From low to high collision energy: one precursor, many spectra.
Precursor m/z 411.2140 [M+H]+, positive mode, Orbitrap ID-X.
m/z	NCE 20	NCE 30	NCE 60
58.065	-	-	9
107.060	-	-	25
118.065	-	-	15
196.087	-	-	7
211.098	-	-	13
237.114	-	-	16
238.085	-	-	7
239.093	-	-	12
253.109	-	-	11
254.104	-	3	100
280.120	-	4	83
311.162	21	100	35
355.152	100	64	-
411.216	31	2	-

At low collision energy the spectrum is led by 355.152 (C17H19N6O3+); at high energy, 254.104 (C13H12N5O+) takes over.
1. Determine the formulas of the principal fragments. 355.152 C17H19N6O3+, 311.162 C16H19N6O+, 280.120 C15H14N5O+, 254.104 C13H12N5O+, 253.109 C14H13N4O+, 239.093 C13H11N4O+, 237.114 C14H13N4+, 211.098 C12H11N4+
2. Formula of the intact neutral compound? C21H26N6O3
3. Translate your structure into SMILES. CN(CCNc1ccc2ncc(-c3ccc(C(N)=O)cc3)n2n1)C(=O)OC(C)(C)C
